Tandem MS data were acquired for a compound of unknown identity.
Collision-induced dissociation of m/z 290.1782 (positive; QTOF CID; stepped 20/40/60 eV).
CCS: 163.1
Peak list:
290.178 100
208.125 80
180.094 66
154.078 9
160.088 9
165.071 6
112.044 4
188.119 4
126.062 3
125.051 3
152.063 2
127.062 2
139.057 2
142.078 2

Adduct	[M+H]+
Formula	C15H20FN5
Groups	piperidine; pyrazole; pyrimidine; aryl fluoride
Smiles	CCc1ncnc(N2CCCC(n3cc(C)cn3)C2)c1F
